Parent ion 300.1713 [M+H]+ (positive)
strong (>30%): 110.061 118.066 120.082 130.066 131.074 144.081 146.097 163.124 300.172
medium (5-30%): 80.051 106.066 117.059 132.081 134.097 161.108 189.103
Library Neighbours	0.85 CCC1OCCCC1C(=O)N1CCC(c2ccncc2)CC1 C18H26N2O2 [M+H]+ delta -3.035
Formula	C17H21N3O2
Precursor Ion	C17H22N3O2+
Smiles	Cc1noc(C)c1CC(=O)N1CCC(c2ccncc2)CC1
Instrument	Bruker timsTOF Pro 2
Collision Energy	40 eV
Ccs	166.2
